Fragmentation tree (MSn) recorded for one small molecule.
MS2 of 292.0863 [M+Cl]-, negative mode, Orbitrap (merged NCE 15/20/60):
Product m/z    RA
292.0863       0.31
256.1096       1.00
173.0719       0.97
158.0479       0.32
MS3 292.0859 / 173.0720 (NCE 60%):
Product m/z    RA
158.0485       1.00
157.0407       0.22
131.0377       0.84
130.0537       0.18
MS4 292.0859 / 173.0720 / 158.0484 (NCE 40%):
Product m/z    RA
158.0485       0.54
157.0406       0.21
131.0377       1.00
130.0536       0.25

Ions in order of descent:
C14H15ClN3O2-, minus C4H6ClNO gives C10H9N2O-, minus CH3 gives C9H6N2O-
So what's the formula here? C14H15N3O2. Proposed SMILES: Cn1c(=O)ccc2ccc(NC(=O)NC3CC3)cc21.
